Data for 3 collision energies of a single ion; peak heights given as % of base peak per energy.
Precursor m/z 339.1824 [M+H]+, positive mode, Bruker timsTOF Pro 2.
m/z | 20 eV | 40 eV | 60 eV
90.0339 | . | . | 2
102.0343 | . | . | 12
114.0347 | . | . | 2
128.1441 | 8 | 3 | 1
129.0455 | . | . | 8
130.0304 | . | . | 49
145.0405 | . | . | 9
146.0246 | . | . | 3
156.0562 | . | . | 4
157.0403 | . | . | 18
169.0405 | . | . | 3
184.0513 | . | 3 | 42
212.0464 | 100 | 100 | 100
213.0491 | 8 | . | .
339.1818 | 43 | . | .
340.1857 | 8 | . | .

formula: C19H22N4O2
smiles: CC1CCCC(C)N(C(=O)c2c[nH]n3c2nc(=O)c2ccccc23)C1
